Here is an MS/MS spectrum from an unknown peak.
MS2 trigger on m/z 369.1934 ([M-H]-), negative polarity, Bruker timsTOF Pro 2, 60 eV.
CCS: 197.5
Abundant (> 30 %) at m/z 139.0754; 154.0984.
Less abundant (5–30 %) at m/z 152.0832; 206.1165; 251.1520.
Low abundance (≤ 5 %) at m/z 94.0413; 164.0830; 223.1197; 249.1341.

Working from [M-H]-: M = 369.1934 + 1.0073 = 370.2007 Da.
Elemental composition C20H26N4O3 (+0.5 ppm, RDBE 10), picked from 55 formulas within 10 ppm.
What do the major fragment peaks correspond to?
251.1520 C12H19N4O2-, loss of C8H6O
223.1197 C10H15N4O2-, loss of C10H10O
154.0984 C7H12N3O-, loss of C13H13NO2
152.0832 C7H10N3O-, loss of C13H15NO2
Q: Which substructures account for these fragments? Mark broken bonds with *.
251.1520 *N1CCCC1C(=O)Nc1cc(CCOC)nn1C
154.0984 *Nc1cc(CCOC)nn1C
152.0832 *Nc1cc(CCOC)nn1C
Solution: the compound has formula C20H26N4O3 and SMILES COCCc1cc(NC(=O)C2CCCN2C(=O)Cc2ccccc2)n(C)n1.
